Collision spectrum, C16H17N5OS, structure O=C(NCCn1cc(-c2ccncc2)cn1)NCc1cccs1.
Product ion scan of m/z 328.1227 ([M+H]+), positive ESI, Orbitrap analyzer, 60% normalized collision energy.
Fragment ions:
|Mass|Relative (%)|
|:-:|:-:|
|91.054|5|
|97.010|45|
|117.057|4|
|118.065|5|
|146.071|100|
|158.071|7|
|215.093|24|
